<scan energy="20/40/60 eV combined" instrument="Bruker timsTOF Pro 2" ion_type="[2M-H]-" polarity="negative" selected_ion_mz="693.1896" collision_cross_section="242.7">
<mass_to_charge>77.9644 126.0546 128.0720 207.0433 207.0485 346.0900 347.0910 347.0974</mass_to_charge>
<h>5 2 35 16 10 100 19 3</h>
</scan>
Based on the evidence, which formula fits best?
C13H21N3O4S2
Can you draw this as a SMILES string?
O=S(=O)(NCCc1ncc(CC)s1)N1CCC(C(=O)O)CC1
